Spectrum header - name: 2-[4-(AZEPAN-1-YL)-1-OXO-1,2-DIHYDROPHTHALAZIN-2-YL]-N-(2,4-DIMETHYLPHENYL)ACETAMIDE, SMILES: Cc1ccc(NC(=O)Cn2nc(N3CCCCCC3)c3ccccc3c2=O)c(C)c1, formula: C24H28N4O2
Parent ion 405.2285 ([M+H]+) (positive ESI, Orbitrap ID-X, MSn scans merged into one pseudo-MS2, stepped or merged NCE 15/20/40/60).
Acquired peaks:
30-100% at m/z 229.134 284.139 [C16H18N3O2+] 130.029 [C8H4NO+].
5-30% at m/z 55.054 [C4H7+] 256.144 [C15H18N3O+] 147.055 [C8H7N2O+] 159.055 [C9H7N2O+].
